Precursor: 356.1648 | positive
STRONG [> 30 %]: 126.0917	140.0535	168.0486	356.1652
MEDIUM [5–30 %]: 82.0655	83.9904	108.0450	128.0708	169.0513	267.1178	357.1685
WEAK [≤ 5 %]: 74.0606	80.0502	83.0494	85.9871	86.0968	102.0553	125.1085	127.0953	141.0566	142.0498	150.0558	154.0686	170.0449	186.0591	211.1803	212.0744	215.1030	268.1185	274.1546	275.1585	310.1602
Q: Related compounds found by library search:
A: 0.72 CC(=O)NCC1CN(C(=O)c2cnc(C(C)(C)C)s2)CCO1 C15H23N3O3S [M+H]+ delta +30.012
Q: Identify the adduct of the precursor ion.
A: [M+H]+
Q: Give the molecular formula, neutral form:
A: C16H25N3O4S
Q: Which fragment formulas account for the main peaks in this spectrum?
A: 168.0486 C8H10NOS+, 140.0535 C7H10NS+, 126.0917 C7H12NO+, 83.9904 C3H2NS+, 82.0655 C5H8N+
Q: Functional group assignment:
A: carboxylic acid, amide, tertiary amine, morpholine, thiazole
Q: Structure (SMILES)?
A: c1nc(C(C)(C)C)sc1C(=O)N1CCOC(CN(C)CC(=O)O)C1
Q: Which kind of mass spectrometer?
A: Bruker timsTOF Pro 2
Q: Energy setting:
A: 20/40/60 eV combined
Q: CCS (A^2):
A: 187.8
